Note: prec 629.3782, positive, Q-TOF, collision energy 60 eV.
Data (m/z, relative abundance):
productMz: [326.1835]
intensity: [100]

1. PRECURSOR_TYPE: [2M+Na]+
2. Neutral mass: 303.1947
3. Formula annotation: C17H25N3O2
4. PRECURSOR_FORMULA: C34H50N6NaO4+
5. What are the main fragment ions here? 326.1835 C17H25N3NaO2+
